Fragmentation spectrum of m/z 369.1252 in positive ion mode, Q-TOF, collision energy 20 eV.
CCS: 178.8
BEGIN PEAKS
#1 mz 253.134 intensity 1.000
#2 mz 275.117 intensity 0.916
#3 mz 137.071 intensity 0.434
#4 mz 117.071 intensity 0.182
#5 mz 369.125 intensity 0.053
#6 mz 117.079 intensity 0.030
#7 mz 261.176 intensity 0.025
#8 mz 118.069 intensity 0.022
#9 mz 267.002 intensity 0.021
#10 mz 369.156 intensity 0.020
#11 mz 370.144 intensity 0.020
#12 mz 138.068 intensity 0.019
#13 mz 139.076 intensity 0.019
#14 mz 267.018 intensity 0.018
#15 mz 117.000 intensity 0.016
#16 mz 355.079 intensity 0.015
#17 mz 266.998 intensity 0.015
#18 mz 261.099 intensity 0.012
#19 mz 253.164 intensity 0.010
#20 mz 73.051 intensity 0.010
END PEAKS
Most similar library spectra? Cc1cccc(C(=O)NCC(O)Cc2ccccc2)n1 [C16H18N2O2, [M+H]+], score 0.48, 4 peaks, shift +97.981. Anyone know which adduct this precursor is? [M+Na]+. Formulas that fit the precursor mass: C14H25ClF2O5 (+0.4 ppm), C18H22N2O3S (+2.5 ppm), C10H27ClN6OS2 (-4.8 ppm), C13H28FO5PS (-5.6 ppm); 79 CHNOPSFCl formulas within 10 ppm. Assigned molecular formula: C18H22N2O3S. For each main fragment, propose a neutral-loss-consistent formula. 253.134 C16H17N2O+; 137.071 C7H9N2O+; 117.071 C9H9+. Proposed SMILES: CCS(=O)(=O)Nc1ccc(NC2CCc3ccccc32)cc1OC. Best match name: N-{4-[(2,3-dihydro-1H-inden-1-yl)amino]-2-methoxyphenyl}ethane-1-sulfonamide.
